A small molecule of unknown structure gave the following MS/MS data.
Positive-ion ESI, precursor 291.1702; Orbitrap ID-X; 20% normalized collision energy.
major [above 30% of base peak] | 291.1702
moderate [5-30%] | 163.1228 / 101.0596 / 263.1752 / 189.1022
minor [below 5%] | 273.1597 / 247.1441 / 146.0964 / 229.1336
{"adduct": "[M+H]+", "formula": "C16H22N2O3", "groups": "amide, pyridine, piperidine", "smiles": "CC1OCCOC1C(=O)N1CCC(c2ccccn2)CC1", "name": "rac-2-{1-[(2R,3R)-3-methyl-1,4-dioxane-2-carbonyl]piperidin-4-yl}pyridine"}
